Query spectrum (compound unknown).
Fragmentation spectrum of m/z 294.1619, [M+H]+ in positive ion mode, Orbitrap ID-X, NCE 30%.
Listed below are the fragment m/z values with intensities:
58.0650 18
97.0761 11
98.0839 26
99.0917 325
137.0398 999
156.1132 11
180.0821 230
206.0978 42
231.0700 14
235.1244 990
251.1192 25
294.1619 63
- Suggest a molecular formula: C15H20FN3O2
- Write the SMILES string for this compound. C(=O)(c1cc(C)ccc1F)N1CCN(CC(=O)NC)CC1
